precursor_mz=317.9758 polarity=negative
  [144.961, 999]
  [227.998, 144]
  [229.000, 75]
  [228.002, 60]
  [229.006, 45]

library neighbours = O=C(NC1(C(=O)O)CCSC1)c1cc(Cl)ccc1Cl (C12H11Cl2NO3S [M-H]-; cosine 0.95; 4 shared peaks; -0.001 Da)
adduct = [M-H]-
formula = C12H11Cl2NO3S
smiles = O=C(NC1(C(=O)O)CCSC1)c1ccc(Cl)cc1Cl
instrument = Bruker timsTOF Pro 2
collision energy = 40 eV
ccs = 170.0
